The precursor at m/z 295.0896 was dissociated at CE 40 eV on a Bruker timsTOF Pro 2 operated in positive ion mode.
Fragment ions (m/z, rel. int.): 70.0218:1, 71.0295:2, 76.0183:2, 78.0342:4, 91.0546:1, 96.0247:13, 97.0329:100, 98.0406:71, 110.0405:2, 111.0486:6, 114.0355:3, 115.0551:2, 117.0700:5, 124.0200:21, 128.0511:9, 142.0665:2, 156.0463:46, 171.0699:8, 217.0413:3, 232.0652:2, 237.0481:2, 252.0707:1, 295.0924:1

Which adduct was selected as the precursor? [M+H]+
Determine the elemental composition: C14H12F2N2O3
Report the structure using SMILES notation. c1cncc(F)c1C(=O)Nc1cc(F)c(OC)cc1OC
